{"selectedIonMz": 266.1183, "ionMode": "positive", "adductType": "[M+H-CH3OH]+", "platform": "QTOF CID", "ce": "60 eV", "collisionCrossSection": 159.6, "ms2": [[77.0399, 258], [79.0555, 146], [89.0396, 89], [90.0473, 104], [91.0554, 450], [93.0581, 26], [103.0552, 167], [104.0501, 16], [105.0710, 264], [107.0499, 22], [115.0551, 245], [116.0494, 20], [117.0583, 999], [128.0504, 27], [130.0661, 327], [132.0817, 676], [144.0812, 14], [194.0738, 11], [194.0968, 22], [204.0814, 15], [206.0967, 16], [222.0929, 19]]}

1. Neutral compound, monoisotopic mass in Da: 297.1365
2. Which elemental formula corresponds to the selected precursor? C17H16NO2+
3. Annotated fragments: 132.0817 C9H10N+; 117.0583 C8H7N+; 91.0554 C7H7+
4. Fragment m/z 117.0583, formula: C8H7N+
5. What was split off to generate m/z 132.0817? C8H6O2
6. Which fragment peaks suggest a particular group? 91.0554 = benzyl/tropylium; 77.0399 = phenyl
7. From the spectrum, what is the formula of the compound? C18H19NO3
8. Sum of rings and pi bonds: 10
9. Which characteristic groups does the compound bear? amide, methoxy, benzene ring
10. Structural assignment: c1cccc(COC)c1OCC(=O)N1CCc2ccccc21
